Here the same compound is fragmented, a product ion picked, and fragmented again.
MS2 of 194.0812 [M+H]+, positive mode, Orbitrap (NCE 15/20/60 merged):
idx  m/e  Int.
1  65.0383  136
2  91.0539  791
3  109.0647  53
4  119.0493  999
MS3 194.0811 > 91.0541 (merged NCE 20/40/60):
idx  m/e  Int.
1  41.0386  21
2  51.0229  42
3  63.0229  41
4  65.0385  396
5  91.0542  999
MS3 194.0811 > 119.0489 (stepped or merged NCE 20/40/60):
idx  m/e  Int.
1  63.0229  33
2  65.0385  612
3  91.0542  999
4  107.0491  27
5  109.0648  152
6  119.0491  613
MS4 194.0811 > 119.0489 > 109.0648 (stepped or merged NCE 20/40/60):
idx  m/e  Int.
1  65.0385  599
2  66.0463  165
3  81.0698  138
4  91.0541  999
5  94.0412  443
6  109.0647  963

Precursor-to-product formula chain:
C10H12NO3+ -(C3H5NO3)-> C7H7+
C10H12NO3+ -(C2H5NO2)-> C8H7O+
{"formula": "C10H11NO3", "class": "Benzene and substituted derivatives / Benzoic acids and derivatives", "smiles": "Cc1ccccc1C(=O)NCC(=O)O", "name": "2-Methylhippuric acid"}
